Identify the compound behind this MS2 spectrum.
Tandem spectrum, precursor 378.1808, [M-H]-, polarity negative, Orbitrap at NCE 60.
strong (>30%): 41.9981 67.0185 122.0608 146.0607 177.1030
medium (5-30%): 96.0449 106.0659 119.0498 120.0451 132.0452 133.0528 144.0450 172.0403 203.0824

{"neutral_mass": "379.1896", "precursor_ion": "C22H24N3O3-", "fragments": "177.1030 C10H13N2O-; 122.0608 C7H8NO-; 41.9981 CNO-", "diagnostic_ions": "41.9981 = cyanate", "formula": "C22H25N3O3", "rdbe": "12", "groups": "amide, benzene ring, pyrrolidine", "smiles": "CN(C)C(=O)Cc1ccc(NC(=O)C2CCCN2C(=O)c2ccccc2)cc1"}
